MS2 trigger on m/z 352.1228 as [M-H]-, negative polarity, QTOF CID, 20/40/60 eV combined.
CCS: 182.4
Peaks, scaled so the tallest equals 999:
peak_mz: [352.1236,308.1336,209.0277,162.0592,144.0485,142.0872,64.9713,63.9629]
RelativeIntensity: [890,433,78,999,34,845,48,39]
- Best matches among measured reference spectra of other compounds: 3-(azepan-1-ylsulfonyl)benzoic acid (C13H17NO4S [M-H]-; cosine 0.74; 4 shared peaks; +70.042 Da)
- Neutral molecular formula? C17H23NO5S
- What's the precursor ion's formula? C17H22NO5S-
- What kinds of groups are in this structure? carboxylic acid; sulfonamide; benzene ring; piperidine
- Top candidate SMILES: O=C(O)CC1CCCCN1S(=O)(=O)CCc1ccc2c(c1)CCO2
